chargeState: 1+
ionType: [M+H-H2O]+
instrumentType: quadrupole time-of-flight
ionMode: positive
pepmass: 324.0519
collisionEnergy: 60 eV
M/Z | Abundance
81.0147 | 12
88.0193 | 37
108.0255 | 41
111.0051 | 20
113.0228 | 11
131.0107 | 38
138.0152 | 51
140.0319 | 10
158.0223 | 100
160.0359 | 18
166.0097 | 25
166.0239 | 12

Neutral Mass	341.0545
Precursor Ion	C12H13F3NO4S+
Fragments	166.0097 C8H2F2NO+, 160.0359 C7H5F3N+, 158.0223 C7H3F3N+, 138.0152 C7H2F2N+
Formula	C12H14F3NO5S
Rdbe	5
Name	4-(2-methoxypropanesulfonamido)-2-(trifluoromethyl)benzoic acid
Smiles	COC(C)CS(=O)(=O)Nc1ccc(C(=O)O)c(C(F)(F)F)c1
